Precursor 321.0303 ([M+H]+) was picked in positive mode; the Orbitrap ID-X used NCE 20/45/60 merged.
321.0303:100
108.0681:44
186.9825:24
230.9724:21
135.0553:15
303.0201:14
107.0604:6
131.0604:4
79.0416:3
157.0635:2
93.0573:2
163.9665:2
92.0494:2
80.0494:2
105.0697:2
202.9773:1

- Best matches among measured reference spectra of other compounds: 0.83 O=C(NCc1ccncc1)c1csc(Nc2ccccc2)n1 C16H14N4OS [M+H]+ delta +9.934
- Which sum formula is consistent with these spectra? C14H10Cl2N4O
- Candidate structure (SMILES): O=C(NCc1ccncc1)c1cn2cc(Cl)cc(Cl)c2n1
